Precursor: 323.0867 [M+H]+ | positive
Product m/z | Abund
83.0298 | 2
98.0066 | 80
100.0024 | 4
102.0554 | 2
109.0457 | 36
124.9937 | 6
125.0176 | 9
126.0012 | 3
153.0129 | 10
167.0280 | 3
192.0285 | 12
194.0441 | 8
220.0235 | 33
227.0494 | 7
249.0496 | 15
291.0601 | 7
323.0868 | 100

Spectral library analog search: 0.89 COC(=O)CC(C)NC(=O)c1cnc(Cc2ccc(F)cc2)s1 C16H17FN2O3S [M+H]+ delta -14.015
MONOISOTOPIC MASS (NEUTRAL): 322.0787
Which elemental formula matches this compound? C15H15FN2O3S
Which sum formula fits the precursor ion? C15H16FN2O3S+
Substructure-indicative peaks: 109.0457 = fluorobenzyl
Which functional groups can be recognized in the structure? ester; amide; methoxy; benzene ring; thiazole; aryl fluoride
What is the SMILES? COC(=O)CCNC(=O)c1cnc(Cc2ccc(F)cc2)s1
Molecule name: methyl 3-({2-[(4-fluorophenyl)methyl]-1,3-thiazol-5-yl}formamido)propanoate
MS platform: Bruker timsTOF Pro 2
CE: stepped 20/40/60 eV
CCS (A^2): 179.0
